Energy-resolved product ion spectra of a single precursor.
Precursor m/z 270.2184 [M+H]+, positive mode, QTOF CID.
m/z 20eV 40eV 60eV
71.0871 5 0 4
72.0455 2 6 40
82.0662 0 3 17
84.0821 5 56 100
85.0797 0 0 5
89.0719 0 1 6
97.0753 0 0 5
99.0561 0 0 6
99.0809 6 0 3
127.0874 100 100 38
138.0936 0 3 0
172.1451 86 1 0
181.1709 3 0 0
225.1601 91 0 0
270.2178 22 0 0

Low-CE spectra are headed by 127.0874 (C6H11N2O+); high-CE spectra are headed by 84.0821 (C5H10N+).
Major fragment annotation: 225.1601 C12H21N2O2+, 172.1451 C8H18N3O+, 127.0874 C6H11N2O+, 84.0821 C5H10N+, 82.0662 C5H8N+, 72.0455 C3H6NO+
Elemental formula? C14H27N3O2
Canonical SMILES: O=C(C(CC)CC)N1CCC(NC(=O)N(C)C)CC1
